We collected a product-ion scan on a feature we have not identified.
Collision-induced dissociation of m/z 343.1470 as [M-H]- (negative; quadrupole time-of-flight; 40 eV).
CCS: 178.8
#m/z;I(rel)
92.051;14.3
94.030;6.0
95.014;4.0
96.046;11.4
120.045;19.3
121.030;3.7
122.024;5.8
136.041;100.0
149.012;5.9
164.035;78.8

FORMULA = C19H21FN2O3
SMILES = Cc1cc(O)cc(=O)n1CC(=O)N1CCC(Cc2ccc(F)cc2)C1
